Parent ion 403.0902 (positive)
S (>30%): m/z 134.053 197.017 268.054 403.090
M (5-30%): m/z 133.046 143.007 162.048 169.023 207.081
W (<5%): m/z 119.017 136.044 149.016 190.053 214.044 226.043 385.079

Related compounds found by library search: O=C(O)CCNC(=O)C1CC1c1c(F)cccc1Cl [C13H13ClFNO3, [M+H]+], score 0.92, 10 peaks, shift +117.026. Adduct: [M+H]+. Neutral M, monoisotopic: 402.0816. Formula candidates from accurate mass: C17H20ClFN2O4S (+3.2 ppm), C20H14ClF3N4 (-7.4 ppm), C12H14F4N4O7 (+7.6 ppm); 232 CHNOPSFCl formulas within 10 ppm. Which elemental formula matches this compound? C17H20ClFN2O4S. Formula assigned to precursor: C17H21ClFN2O4S+. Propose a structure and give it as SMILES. O=C(CCNC(=O)C1CC1c1c(F)cccc1Cl)NC1CCS(=O)(=O)C1. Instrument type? Bruker timsTOF Pro 2. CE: 20/40/60 eV combined. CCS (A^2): 198.7.
